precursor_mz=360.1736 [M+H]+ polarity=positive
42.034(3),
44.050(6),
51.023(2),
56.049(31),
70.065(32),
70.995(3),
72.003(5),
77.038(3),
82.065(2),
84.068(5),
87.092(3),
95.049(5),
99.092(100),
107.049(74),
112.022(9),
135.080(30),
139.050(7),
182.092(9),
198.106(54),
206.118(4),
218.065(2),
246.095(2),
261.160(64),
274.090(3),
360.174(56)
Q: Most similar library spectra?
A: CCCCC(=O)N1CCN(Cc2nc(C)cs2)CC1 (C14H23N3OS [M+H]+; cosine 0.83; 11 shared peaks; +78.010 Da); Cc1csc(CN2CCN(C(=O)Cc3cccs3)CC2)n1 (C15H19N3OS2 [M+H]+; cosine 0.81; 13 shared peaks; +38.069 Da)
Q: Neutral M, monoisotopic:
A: 359.1667
Q: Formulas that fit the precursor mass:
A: C9H23F2N9O2S (-0.1 ppm), C19H25N3O2S (-1.2 ppm), C12H25N9S2 (-3.1 ppm), C16H26FN3O3S (-4.4 ppm); 31 CHNOPSFCl formulas within 5 ppm
Q: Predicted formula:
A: C19H25N3O2S
Q: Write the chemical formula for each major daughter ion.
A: 261.160 C15H21N2O2+; 198.106 C9H16N3S+; 107.049 C7H7O+; 99.092 C5H11N2+; 70.065 C4H8N+
Q: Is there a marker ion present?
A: 107.049 = hydroxybenzyl
Q: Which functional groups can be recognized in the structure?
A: amide, tertiary amine, benzene ring, piperazine, thiazole
Q: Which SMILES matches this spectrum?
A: CCOc1ccc(CC(=O)N2CCN(Cc3nc(C)cs3)CC2)cc1
Q: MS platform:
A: Orbitrap ID-X, MSn scans merged into one pseudo-MS2
Q: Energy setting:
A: merged NCE 20/30/40/60
